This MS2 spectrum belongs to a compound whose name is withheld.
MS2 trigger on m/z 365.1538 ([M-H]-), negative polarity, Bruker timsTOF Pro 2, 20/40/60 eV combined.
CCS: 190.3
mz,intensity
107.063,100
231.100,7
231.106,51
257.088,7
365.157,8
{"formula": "C19H19FN6O", "smiles": "Cc1ccncc1NC(=O)NC1CCc2nnc(-c3ccc(F)cc3)n2C1"}
